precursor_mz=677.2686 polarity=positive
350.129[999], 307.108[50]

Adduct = [2M+Na]+
Neutral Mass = 327.1394
Formula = C15H19F2N3O3
Rdbe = 7
Smiles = n1(C)ncc(C(=O)NC2C3CCC(C3)C2C(=O)OC)c1C(F)F
Instrument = Bruker timsTOF Pro 2
Collision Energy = 60 eV
Ccs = 250.9
